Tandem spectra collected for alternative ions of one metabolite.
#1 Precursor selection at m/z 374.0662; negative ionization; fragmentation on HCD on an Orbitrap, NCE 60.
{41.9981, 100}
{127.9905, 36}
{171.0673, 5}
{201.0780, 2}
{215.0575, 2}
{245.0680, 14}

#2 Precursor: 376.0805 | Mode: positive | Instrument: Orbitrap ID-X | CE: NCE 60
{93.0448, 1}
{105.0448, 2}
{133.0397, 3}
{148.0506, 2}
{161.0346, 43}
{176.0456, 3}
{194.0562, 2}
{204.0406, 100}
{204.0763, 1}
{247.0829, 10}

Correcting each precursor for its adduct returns 375.0735 from 374.0662 as [M-H]-, 375.0732 from 376.0805 as [M+H]+.
Formula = C16H14ClN5O4
Fragments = from the [M+H]+ precursor, 247.0829 C11H11N4O3+, 204.0406 C9H6N3O3+, 176.0456 C8H6N3O2+, 161.0346 C8H5N2O2+, 133.0397 C7H5N2O+
Smiles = Cn1c(=O)[nH]c(=O)c2cc(C(=O)NCCOc3ncccc3Cl)cnc21
